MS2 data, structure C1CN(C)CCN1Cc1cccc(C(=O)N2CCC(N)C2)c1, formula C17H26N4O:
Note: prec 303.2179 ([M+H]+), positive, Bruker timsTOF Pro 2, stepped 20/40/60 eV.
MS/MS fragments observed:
>30%: 303.2187, 119.0498, 91.0545
5-30%: 217.1343, 99.0921
<5%: 203.1185, 98.0846
Collision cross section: 175.2
